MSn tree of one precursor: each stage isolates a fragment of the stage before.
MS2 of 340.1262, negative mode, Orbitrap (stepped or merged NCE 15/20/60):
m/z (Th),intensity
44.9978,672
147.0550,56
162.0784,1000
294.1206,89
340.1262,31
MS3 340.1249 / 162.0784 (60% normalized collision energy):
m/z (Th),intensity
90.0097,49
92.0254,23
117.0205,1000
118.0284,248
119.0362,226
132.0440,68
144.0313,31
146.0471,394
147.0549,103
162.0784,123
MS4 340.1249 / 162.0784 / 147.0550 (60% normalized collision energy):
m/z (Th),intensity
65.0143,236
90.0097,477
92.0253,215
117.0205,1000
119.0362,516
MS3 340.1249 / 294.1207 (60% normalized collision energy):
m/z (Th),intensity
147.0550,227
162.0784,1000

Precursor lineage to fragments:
C13H18N5O6-, minus C6H10O6 gives C7H8N5-, minus CH3 gives C6H5N5-
C13H18N5O6-, minus CH2O2 gives C12H16N5O4-
Question: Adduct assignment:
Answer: [M+HCOO]-
Question: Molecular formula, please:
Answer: C12H17N5O4
Question: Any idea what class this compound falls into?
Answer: Nucleosides, nucleotides, and analogues / Purine nucleosides
Question: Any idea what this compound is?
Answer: N6,N6-Dimethyladenosine
Question: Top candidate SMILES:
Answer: C1(O)C(O)C(CO)OC1n1cnc2c(N(C)C)ncnc21
